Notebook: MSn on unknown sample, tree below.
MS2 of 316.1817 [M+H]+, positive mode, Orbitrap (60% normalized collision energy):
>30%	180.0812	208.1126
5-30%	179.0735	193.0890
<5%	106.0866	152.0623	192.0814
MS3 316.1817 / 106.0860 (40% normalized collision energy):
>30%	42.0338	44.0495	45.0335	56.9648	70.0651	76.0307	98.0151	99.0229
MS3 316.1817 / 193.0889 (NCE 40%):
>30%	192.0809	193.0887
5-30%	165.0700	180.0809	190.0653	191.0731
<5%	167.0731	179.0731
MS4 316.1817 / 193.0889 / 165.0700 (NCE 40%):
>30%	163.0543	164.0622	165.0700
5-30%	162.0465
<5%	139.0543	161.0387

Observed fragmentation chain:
C21H22N3+, minus C7H11N2 gives C14H11N+, minus CH2N gives C13H9+
1. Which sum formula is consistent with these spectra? C21H21N3
2. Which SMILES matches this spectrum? CCn1c2ccccc2c2cc(CNCc3ccccn3)ccc21
3. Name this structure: cmp-5
